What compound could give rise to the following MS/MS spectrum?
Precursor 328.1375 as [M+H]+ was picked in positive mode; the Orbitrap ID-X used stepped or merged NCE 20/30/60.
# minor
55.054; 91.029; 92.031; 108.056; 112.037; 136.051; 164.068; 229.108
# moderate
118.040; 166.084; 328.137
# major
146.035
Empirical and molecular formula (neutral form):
C14H16F3N5O
Functional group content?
amide; tertiary amine; piperidine; pyrazole; trifluoromethyl
Compound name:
N-[1-(2,2,2-trifluoroethyl)piperidin-4-yl]pyrazolo[1,5-a]pyrazine-3-carboxamide
Candidate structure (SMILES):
O=C(NC1CCN(CC(F)(F)F)CC1)c1cnn2ccncc12
